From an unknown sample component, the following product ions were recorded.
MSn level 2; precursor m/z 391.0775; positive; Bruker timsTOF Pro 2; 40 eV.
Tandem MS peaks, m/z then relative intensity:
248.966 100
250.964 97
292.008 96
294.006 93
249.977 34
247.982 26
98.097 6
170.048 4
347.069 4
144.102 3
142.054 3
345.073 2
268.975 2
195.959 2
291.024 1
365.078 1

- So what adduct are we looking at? [M+H]+
- exact_mass_neutral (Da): 390.0691
- For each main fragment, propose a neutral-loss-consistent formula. 292.008 C12H11BrN3O+, 249.977 C10H7BrN2O+, 248.966 C10H6BrN2O+
- Annotation, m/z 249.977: C10H7BrN2O+
- Which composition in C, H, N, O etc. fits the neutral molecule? C17H19BrN4O2
- What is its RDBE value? 10
- Which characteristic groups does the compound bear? amide; lactam; benzene ring; piperazine; imidazole; aryl bromide
- Proposed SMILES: CC(C)C1C(=O)NCCN1C(=O)c1cn(-c2ccc(Br)cc2)cn1
